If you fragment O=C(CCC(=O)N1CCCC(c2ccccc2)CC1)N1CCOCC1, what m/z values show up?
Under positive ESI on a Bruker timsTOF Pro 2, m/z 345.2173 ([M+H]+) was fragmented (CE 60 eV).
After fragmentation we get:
91.054 100 C7H7+
117.070 76 C9H9+
142.087 46 C7H12NO2+
105.070 40 C8H9+
131.086 31 C10H11+
114.055 30 C5H8NO2+
170.082 28 C8H12NO3+
115.055 20 C9H7+
230.154 12 C15H20NO+
176.144 9 C12H18N+
129.070 8 C10H9+
258.150 6 C16H20NO2+
114.092 6 C6H12NO+
79.055 6 C6H7+
103.054 6 C8H7+
88.076 5 C4H10NO+
Ion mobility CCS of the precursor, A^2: 185.4
